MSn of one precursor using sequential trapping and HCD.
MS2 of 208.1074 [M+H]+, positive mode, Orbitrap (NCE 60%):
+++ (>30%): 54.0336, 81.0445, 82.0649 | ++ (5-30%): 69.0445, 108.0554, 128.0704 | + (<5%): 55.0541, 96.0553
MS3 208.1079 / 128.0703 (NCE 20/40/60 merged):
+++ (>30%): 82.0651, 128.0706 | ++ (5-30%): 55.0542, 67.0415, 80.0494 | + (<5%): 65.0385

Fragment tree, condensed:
C10H14N3O2+, minus C4H4N2 gives C6H10NO2+
{"formula": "C10H13N3O2", "smiles": "O=C(O)C1CCN(c2cnccn2)CC1"}
